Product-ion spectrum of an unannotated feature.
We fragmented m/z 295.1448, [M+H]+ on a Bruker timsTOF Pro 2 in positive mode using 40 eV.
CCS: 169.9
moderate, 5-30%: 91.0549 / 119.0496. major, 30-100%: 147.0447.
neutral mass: 294.1368
precursor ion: C18H19N2O2+
fragments: 147.0447 C9H7O2+, 119.0496 C8H7O+, 91.0549 C7H7+
diagnostic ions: 91.0549 = benzyl/tropylium
formula: C18H18N2O2
rdbe: 11
groups: amide, benzene ring, pyridine
smiles: O=C(c1ccc2c(c1)CCO2)N(Cc1ccccn1)C1CC1
